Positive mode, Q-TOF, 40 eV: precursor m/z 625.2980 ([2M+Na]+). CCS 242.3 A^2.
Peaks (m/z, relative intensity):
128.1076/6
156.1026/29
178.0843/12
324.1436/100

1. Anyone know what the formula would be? C15H19N5O2
2. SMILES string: COC(=O)C1CCCCN1Cc1nnnn1-c1ccccc1
